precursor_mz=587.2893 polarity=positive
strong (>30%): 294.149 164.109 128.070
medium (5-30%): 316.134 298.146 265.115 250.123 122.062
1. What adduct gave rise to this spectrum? [2M+H]+
2. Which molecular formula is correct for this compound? C19H19NO2
3. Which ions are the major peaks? 250.123 C17H16NO+; 164.109 C10H14NO+
4. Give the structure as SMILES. COc1ccc(C2(NC(=O)C3Cc4ccccc43)CC2)cc1
5. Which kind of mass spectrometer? Bruker timsTOF Pro 2
6. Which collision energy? 20/40/60 eV combined
7. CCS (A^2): 233.4
